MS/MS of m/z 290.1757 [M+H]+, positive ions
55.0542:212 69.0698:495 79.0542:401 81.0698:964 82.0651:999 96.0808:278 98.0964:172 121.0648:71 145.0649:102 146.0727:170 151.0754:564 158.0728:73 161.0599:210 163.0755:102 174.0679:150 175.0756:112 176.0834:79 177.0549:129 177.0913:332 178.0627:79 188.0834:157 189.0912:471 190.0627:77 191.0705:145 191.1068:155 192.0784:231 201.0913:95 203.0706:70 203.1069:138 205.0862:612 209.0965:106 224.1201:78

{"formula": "C17H23NO3", "fragments": "205.0862 C12H13O3+, 151.0754 C9H11O2+, 82.0651 C5H8N+, 81.0698 C6H9+, 69.0698 C5H9+", "class": "Benzenoids > Indanes > Indanones", "smiles": "COc1cc2c(cc1OC)C(=O)C(CC1CCNCC1)C2", "instrument": "Orbitrap ID-X", "collision_energy": "NCE 60"}
